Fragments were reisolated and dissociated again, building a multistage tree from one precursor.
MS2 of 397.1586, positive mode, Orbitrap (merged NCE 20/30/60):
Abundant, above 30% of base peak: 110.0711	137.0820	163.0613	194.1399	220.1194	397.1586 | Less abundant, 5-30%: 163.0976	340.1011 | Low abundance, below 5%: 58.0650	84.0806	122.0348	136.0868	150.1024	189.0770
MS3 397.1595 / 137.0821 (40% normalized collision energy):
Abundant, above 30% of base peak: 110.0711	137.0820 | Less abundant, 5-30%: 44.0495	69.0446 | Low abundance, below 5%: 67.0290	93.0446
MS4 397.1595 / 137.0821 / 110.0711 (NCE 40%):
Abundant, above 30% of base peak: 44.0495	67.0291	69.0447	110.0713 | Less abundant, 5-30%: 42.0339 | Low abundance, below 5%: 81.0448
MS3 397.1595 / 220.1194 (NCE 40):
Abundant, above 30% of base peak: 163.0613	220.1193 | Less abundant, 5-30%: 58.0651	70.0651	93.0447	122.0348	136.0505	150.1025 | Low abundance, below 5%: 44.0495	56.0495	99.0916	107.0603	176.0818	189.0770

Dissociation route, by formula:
C17H20F3N6O2+, minus C11H11F3N2O2 gives C6H9N4+, minus CHN gives C5H8N3+
C17H20F3N6O2+, minus C7H6F3NO gives C10H14N5O+
Question: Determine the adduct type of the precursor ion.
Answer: [M+H]+
Question: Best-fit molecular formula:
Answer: C17H19F3N6O2
Question: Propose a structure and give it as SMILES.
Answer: CN1CCN(c2cc(NC(=O)Nc3ccc(OC(F)(F)F)cc3)ncn2)CC1
